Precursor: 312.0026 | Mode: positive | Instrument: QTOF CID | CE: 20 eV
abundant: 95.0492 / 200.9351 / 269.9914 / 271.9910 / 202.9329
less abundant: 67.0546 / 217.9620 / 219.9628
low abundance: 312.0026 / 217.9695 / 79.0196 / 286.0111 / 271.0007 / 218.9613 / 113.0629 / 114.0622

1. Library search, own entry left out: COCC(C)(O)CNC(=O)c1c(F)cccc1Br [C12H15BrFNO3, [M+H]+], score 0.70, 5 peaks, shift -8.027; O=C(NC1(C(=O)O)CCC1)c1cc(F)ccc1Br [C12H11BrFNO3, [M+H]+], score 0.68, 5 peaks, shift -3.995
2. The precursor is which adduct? [M+H-CH3OH]+
3. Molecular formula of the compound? C14H15BrFNO3
4. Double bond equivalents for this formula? 7
5. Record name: methyl 3-[(2-bromo-5-fluorophenyl)formamido]-3-cyclopropylpropanoate
6. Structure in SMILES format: c1(C(=O)NC(CC(=O)OC)C2CC2)cc(F)ccc1Br
